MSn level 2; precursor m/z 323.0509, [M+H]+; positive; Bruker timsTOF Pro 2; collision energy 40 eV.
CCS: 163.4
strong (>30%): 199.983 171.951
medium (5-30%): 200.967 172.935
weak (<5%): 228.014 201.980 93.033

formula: C13H15BrN4O
groups: amide; pyridine; pyrazole; aryl bromide
smiles: CCN(C(=O)c1c(Br)cnn1CC)c1ccncc1
